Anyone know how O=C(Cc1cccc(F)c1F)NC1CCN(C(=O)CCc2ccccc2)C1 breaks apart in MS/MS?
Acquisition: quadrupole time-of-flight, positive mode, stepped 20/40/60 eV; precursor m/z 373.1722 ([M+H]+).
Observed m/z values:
373.173	81	C21H23F2N2O2+
241.115	100	C12H15F2N2O+
219.150	5	C13H19N2O+
127.036	24	C7H5F2+
105.070	48	C8H9+
91.055	13	C7H7+
87.092	21	C4H11N2+
70.065	32	C4H8N+
CCS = 185.1
